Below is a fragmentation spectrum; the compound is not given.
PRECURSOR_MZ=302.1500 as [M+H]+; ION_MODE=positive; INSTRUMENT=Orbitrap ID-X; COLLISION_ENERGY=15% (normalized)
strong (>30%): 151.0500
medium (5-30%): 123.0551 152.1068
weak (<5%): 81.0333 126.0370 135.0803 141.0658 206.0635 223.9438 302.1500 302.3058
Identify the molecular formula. C16H19N3O3. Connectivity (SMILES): COc1ccc(CCNC(=O)Cn2nc(C)ccc2=O)cc1.
